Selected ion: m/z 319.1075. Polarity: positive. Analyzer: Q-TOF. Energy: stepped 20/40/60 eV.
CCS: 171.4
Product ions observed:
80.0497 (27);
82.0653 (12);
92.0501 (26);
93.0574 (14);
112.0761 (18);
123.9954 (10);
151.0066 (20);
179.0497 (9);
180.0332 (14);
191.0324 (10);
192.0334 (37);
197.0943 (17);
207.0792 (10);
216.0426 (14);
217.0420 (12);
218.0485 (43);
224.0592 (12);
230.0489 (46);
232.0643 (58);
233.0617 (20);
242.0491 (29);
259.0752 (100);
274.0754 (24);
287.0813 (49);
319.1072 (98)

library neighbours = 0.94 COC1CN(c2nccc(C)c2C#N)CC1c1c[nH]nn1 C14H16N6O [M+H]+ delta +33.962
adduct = [M+H]+
neutral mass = 318.0996
candidate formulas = C14H15ClN6O (+2.0 ppm), C14H17F3N2OS (-3.6 ppm), C12H19FN4OS2 (+5.6 ppm); 71 CHNOPSFCl formulas within 10 ppm
formula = C14H15ClN6O
neutral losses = CH4O (methanol) to 287.0813
groups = methoxy; nitrile; pyridine; pyrrolidine; aryl chloride
name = 5-chloro-6-[(3S,4S)-3-methoxy-4-(1H-1,2,3-triazol-4-yl)pyrrolidin-1-yl]-2-methylpyridine-3-carbonitrile
smiles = Cc1nc(N2CC(OC)C(c3c[nH]nn3)C2)c(Cl)cc1C#N
